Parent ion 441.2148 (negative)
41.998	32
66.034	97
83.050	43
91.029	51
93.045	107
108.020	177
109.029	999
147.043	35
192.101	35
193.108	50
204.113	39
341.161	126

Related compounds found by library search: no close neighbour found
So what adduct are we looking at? [M-H]-
neutral_monoisotopic_mass: 442.2216
So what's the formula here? C23H30N4O5
Can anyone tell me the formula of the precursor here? C23H29N4O5-
What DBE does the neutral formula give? 11
Tentative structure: c1cccc2c1OCC(Cn1cc(NC(=O)C3CCCN(C(=O)OC(C)(C)C)C3)cn1)O2
Instrument: Orbitrap ID-X
Energy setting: NCE 60%
